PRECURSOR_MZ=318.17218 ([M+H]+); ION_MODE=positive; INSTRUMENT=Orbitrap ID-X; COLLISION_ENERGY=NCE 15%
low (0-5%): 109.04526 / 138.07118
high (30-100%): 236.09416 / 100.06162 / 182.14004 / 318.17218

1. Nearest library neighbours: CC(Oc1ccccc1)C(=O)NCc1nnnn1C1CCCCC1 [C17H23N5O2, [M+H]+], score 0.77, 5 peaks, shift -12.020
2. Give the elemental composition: C16H20FN5O
3. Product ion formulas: 236.09416 C10H11FN5O+; 182.14004 C8H16N5+; 100.06162 C2H6N5+
4. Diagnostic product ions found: 109.04526 = fluorobenzyl
5. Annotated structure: O=C(Cc1ccc(F)cc1)NCc1nnnn1C1CCCCC1
